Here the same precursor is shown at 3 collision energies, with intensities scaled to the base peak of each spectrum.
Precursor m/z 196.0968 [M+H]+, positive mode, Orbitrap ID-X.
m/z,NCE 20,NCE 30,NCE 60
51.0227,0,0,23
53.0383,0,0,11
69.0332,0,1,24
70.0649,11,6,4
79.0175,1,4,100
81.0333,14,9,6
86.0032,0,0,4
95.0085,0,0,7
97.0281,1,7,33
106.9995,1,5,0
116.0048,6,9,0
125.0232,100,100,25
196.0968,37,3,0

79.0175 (C5H3O+) becomes the base peak at high energy, while 125.0232 (C6H5O3+) holds that role at low energy.
fragments	125.0232 C6H5O3+, 97.0281 C5H5O2+, 81.0333 C5H5O+, 79.0175 C5H3O+, 70.0649 C4H8N+, 69.0332 C4H5O+, 53.0383 C4H5+, 51.0227 C4H3+
formula	C10H13NO3
smiles	O=C(O)c1ccc(CN2CCCC2)o1
